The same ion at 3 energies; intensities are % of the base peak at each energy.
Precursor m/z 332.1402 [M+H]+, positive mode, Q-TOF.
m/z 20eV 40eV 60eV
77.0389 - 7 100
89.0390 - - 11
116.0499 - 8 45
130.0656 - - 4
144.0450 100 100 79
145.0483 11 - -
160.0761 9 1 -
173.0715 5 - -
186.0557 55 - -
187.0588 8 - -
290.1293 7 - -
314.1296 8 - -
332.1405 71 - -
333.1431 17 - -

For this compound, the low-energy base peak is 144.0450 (C9H6NO+) and the high-energy base peak is 77.0389 (C6H5+).
{"fragments": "186.0557 C11H8NO2+, 144.0450 C9H6NO+, 116.0499 C8H6N+, 77.0389 C6H5+", "formula": "C20H17N3O2", "smiles": "c1ccccc1-c1noc(C)c1C(=O)Nc1ccc2[nH]c(C)cc2c1"}
